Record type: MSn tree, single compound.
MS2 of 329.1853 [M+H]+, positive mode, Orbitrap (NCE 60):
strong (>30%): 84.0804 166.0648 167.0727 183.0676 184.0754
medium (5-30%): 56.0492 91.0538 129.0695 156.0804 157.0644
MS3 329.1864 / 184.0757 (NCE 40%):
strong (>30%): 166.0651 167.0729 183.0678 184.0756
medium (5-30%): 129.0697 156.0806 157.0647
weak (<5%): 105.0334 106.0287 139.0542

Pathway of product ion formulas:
C19H25N2O3+, minus C7H15NO2 gives C12H10NO+
1. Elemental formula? C19H24N2O3
2. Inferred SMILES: C(CO)OC1CCN(C(=O)c2c[nH]cc2Cc2ccccc2)CC1
